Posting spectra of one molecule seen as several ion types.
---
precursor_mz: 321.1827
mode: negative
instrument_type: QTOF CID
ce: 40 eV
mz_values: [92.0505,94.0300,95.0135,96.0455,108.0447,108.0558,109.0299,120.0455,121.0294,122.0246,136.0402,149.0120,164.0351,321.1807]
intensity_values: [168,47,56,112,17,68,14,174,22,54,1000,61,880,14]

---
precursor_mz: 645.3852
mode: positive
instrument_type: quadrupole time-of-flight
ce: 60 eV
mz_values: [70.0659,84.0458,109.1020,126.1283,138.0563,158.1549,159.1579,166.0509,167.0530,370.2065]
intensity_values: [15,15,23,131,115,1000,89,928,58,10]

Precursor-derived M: 322.1900 from 321.1827 as [M-H]-; 322.1890 from 645.3852 as [2M+H]+.
{"formula": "C17H26N2O4", "fragments": "from the [2M+H]+ precursor, 166.0509 C8H8NO3+, 158.1549 C9H20NO+, 138.0563 C7H8NO2+, 126.1283 C8H16N+", "smiles": "c1c(O)cc(C)n(CC(=O)N2CCCCC(CCOC)C2)c1=O", "name": "4-hydroxy-1-{2-[3-(2-methoxyethyl)azepan-1-yl]-2-oxoethyl}-6-methyl-1,2-dihydropyridin-2-one"}
